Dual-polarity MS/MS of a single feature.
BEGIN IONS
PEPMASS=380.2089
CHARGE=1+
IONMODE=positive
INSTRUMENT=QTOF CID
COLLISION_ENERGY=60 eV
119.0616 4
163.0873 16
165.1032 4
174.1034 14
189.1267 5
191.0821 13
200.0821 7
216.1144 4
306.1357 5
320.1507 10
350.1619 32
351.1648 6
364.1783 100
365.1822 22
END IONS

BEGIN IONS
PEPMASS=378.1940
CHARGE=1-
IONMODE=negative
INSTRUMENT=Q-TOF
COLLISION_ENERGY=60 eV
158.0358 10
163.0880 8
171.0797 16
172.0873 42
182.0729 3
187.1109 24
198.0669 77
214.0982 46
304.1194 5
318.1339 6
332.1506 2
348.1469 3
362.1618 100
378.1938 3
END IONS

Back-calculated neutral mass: 379.2016 from 380.2089 as [M+H]+; 379.2013 from 378.1940 as [M-H]-.
1. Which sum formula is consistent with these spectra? C21H25N5O2
2. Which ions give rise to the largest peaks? from the [M+H]+ precursor, 364.1783 C20H22N5O2+; 350.1619 C19H20N5O2+; 191.0821 C10H11N2O2+; 174.1034 C10H12N3+; 163.0873 C9H11N2O+
3. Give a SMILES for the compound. CC(C)(C)c1nc2cc(NC(=O)c3cncc(N4CCOCC4)c3)ccc2[nH]1
